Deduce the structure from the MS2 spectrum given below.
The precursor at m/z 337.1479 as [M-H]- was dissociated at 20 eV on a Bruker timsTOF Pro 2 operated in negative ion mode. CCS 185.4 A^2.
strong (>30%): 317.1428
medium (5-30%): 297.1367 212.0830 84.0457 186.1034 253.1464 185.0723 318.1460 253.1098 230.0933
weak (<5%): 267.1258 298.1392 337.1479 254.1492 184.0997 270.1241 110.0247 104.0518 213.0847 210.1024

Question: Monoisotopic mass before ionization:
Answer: 338.1554
Question: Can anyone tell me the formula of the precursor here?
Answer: C16H19F2N4O2-
Question: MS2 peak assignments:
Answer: 317.1428 C16H18FN4O2-; 297.1367 C16H17N4O2-; 212.0830 C12H10N3O-; 186.1034 C11H12N3-; 84.0457 C4H6NO-
Question: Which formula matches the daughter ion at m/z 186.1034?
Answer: C11H12N3-
Question: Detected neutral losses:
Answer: FH (hydrogen fluoride) to 317.1428
Question: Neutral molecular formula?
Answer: C16H20F2N4O2
Question: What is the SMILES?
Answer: Cc1ccc(-n2cc(NC(=O)N(CCO)CC(F)F)cn2)c(C)c1
